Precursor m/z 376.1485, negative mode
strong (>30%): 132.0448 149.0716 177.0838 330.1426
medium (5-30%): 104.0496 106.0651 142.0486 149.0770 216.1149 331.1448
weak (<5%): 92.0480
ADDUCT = [M+HCOO]-
FORMULA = C18H19F2N3O
PRECURSOR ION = C19H20F2N3O3-
SMILES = O=C(CCc1cccnc1)NC1CCN(c2ccc(F)cc2F)C1
NAME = N-[1-(2,4-difluorophenyl)pyrrolidin-3-yl]-3-(pyridin-3-yl)propanamide
INSTRUMENT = Bruker timsTOF Pro 2
COLLISION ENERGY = 40 eV
CCS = 187.9
